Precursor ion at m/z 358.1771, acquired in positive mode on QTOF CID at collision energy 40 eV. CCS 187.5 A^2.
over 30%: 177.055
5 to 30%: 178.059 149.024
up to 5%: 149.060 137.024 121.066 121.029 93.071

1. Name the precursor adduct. [M+H]+
2. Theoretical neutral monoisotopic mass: 357.1689
3. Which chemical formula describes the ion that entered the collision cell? C19H24N3O4+
4. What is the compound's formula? C19H23N3O4
5. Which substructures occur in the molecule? amide; benzene ring; piperidine
6. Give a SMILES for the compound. Cc1nnc(C2CCCN(C(=O)c3ccc4c(c3)OCCCO4)C2C)o1
